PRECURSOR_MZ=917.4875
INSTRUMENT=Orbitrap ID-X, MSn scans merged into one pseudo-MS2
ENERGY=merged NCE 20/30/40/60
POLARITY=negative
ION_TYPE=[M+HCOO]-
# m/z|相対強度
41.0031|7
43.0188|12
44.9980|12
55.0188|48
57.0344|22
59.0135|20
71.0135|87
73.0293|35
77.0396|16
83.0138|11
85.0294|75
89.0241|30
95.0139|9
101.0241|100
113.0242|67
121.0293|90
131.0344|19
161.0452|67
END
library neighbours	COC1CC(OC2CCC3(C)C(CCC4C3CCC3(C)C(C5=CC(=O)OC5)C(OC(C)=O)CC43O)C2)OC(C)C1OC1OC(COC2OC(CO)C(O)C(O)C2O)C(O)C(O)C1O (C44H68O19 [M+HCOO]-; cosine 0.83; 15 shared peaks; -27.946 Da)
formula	C48H72O14
fragments	121.0293 C7H5O2-; 101.0241 C4H5O3-; 71.0135 C3H3O2-
class	Lipids and lipid-like molecules > Prenol lipids > Triterpenoids
smiles	CC1(C)CC(OC(=O)c2ccccc2)C2(CO)C(O)CC3(C)C(=CCC4C5(C)CCC(OC6OCC(O)C(OC7OC(CO)C(O)C(O)C7O)C6O)C(C)(C)C5CCC43C)C2C1
reported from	Glochidion eriocarpum
